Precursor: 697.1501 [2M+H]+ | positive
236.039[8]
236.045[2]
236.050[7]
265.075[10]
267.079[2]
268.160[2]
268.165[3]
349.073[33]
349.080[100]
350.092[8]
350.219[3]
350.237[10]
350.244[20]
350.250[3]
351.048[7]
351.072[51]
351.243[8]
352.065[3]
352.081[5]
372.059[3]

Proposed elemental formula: C17H17ClN2O2S. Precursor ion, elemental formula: C34H35Cl2N4O4S2+. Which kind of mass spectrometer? Bruker timsTOF Pro 2. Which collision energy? 20 eV. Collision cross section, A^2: 258.5.
